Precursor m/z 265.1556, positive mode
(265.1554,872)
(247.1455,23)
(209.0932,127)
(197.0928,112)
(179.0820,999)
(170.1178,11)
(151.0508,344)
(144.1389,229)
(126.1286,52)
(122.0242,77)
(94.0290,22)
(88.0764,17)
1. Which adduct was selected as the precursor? [M+H]+
2. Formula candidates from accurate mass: C13H25ClO3 (-3.4 ppm), C14H20N2O3 (+3.5 ppm), C12H17FN6 (-5.9 ppm); 12 CHNOPSFCl formulas within 10 ppm
3. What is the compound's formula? C14H20N2O3
4. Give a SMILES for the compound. CC(C)C1CN(C(=O)c2ncccc2O)CCCO1
5. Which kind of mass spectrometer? Bruker timsTOF Pro 2
6. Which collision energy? 20 eV
7. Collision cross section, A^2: 157.6
